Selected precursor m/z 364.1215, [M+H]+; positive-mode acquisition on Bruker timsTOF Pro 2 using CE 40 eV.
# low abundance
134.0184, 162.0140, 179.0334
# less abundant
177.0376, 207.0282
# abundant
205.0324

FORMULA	C18H21NO5S
GROUPS	carboxylic acid, amide, methoxy, benzene ring, thiophene
SMILES	COc1ccc2sc(C(=O)N(CC(=O)O)C3CCOCC3)c(C)c2c1
NAME	2-[1-(5-methoxy-3-methyl-1-benzothiophen-2-yl)-N-(oxan-4-yl)formamido]acetic acid
